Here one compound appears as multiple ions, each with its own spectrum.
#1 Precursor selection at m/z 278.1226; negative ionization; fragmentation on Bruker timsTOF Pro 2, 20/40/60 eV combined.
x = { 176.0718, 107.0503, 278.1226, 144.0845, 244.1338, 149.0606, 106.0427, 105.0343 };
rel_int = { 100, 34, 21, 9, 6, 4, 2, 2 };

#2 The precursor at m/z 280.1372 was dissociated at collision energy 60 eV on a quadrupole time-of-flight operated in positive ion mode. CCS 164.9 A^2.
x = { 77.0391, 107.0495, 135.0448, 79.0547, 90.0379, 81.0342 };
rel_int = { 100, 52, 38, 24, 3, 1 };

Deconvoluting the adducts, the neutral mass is 279.1299 from 278.1226 as [M-H]-; 279.1299 from 280.1372 as [M+H]+.
1. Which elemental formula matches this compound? C15H21NO2S
2. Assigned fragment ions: from the [M+H]+ precursor, 135.0448 C8H7O2+; 107.0495 C7H7O+; 79.0547 C6H7+; 77.0391 C6H5+
3. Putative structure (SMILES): Cc1ccc(O)c(C(=O)N2CCSC(C)(C)CC2)c1
4. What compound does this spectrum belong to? 2-(7,7-dimethyl-1,4-thiazepane-4-carbonyl)-4-methylphenol
